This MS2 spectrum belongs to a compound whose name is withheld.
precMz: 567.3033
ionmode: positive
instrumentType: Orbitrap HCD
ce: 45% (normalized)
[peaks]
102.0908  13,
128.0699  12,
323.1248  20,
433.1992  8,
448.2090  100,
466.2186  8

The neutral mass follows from [M+H]+ as 567.3033 - 1.0073 = 566.2960 Da.
Exam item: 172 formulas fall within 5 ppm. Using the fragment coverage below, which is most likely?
C28H46N4O4S2 0.0 ppm, 100%
C33H40F2N2O4 +0.7 ppm, 100%
C28H38N8O5 -0.9 ppm, 100%
C26H48FN2O6PS +1.0 ppm, 100%
Fragment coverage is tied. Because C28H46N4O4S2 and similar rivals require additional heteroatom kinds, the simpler C28H38N8O5 is chosen (-0.9 ppm; RDBE 14).
Fragment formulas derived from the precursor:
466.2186 C23H28N7O4+, loss of C5H11NO
448.2090 C23H26N7O3+, loss of C5H13NO2
433.1992 C23H25N6O3+, loss of C5H14N2O2
323.1248 C16H15N6O2+, loss of C12H24N2O3
128.0699 C6H10NO2+, loss of C22H29N7O3
102.0908 C5H12NO+, loss of C23H27N7O4
The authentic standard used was HDACs/mTOR Inhibitor 1, C28H38N8O5, SMILES CC1CN(C(=O)Nc2ccc(-c3nc(N4CCOCC4)c4cnn(CCCCCCC(=O)NO)c4n3)cc2)CCO1.
Because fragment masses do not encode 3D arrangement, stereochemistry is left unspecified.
